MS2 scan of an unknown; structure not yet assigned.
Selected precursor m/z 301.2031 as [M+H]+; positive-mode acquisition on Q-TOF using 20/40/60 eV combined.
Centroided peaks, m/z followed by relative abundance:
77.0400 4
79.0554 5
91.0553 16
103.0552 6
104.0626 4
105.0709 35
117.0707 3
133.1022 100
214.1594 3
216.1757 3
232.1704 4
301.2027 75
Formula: C17H24N4O
Name: 1-[(3-propylphenyl)methyl]-3-[(1H-1,2,3-triazol-1-yl)methyl]pyrrolidin-3-ol
Smiles: c1ccc(CN2CCC(O)(Cn3ccnn3)C2)cc1CCC
